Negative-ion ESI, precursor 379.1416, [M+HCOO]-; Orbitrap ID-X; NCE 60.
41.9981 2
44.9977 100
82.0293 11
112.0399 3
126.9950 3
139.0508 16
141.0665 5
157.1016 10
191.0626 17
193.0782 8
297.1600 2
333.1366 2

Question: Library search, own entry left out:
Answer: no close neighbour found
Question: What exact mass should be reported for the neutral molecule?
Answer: 334.1448
Question: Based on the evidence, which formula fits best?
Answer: C18H23ClN2O2
Question: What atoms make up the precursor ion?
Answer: C19H24ClN2O4-
Question: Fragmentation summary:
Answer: 191.0626 C12H12Cl-; 139.0508 C6H7N2O2-; 82.0293 C4H4NO-
Question: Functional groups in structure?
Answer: amide; lactam; benzene ring; aryl chloride
Question: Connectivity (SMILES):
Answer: O=C1CCC(C(=O)NCC2(c3ccc(Cl)cc3)CCCCC2)N1
